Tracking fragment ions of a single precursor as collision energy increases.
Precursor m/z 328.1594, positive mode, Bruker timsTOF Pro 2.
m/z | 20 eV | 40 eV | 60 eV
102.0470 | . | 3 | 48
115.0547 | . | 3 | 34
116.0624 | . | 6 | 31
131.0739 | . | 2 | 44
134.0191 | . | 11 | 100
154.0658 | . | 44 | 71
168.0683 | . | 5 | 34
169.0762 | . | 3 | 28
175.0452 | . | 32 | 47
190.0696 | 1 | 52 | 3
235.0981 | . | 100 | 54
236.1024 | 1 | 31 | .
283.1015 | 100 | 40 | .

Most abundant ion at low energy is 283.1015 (C15H15N4S+); at high energy it is 134.0191 (C8H6S+).
ADDUCT	[M+H]+
FRAGMENTS	283.1015 C15H15N4S+, 235.0981 C14H11N4+, 190.0696 C11H12NS+, 175.0452 C10H9NS+, 134.0191 C8H6S+, 131.0739 C9H9N+, 116.0624 C9H8+, 115.0547 C9H7+
FORMULA	C17H21N5S
SMILES	c1(SC)ccc(C(CNc2ccnc3ccnn23)N(C)C)cc1
NAME	N-[2-(dimethylamino)-2-[4-(methylsulfanyl)phenyl]ethyl]pyrazolo[1,5-a]pyrimidin-7-amine
